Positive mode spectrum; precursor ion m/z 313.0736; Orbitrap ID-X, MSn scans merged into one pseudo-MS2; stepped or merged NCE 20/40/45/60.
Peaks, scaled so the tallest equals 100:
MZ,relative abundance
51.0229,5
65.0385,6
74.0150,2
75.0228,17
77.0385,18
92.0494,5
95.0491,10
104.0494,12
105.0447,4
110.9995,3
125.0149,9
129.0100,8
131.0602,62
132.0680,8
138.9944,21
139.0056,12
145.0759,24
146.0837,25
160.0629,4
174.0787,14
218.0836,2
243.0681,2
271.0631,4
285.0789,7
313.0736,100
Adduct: [M+H]+
Formula: C17H13ClN2O2
Name: 1-[2-(4-chlorophenyl)-2-oxoethyl]-3-methyl-2(1H)-quinoxalinone
Smiles: Cc1nc2ccccc2n(CC(=O)c2ccc(Cl)cc2)c1=O
